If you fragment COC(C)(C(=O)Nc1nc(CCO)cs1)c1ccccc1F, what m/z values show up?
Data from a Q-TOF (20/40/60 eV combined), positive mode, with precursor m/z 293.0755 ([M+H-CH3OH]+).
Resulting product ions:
Medium [5 to 30%]: m/z 101.0425, 139.0354, 85.0125, 275.0598, 76.0284, 75.0250, 293.0728
Large [over 30%]: m/z 121.0445, 101.0381, 265.0767
CCS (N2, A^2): 161.8
